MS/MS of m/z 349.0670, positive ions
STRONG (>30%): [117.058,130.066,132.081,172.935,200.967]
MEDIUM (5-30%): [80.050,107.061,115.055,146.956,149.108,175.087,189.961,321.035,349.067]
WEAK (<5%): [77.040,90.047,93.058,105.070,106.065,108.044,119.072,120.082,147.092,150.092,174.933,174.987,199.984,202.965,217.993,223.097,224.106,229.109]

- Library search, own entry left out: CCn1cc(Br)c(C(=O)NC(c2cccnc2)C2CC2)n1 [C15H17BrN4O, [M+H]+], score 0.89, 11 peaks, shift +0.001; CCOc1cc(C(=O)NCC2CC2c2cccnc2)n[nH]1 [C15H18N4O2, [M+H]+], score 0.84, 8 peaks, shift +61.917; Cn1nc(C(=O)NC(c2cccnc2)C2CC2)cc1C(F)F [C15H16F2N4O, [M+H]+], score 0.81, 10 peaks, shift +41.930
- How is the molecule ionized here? [M+H]+
- Molecular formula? C15H17BrN4O
- Loss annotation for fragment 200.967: C9H12N2
- Detected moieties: amide; pyridine; pyrazole; aryl bromide
- Structure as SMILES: CCn1ncc(Br)c1C(=O)NC(c1cccnc1)C1CC1
- What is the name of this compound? 4-bromo-N-[cyclopropyl(pyridin-3-yl)methyl]-1-ethyl-1H-pyrazole-5-carboxamide
- MS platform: Bruker timsTOF Pro 2
- CE: 40 eV
- CCS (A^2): 178.3
